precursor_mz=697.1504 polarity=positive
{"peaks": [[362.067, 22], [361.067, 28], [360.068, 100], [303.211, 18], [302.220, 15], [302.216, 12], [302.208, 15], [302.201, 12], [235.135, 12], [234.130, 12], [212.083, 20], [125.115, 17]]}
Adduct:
[2M+Na]+
What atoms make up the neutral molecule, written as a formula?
C16H14ClF2N3O
Hydrogen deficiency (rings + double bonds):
10
Give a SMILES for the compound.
CC12CC(CN1c1cnn(-c3ccc(F)cc3F)c(=O)c1Cl)C2
Instrument:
Bruker timsTOF Pro 2
CE:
60 eV
Collision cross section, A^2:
264.9
